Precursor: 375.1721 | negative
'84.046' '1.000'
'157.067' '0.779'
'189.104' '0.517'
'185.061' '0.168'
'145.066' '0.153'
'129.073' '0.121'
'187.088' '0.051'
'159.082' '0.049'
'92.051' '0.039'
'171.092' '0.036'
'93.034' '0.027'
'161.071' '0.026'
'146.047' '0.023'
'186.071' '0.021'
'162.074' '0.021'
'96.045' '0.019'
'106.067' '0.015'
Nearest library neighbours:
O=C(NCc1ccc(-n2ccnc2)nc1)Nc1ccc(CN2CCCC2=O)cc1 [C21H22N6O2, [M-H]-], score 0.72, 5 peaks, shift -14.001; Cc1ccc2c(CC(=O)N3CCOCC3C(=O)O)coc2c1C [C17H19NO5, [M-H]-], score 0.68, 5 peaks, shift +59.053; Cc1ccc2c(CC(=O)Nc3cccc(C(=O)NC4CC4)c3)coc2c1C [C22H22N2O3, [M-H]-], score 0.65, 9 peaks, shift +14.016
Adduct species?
[M-H]-
Elemental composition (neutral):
C23H24N2O3
Any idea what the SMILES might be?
Cc1ccc2c(CC(=O)Nc3cccc(CN4CCCC4=O)c3)coc2c1C
Which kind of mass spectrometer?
Bruker timsTOF Pro 2
Which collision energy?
60 eV
CCS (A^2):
204.5
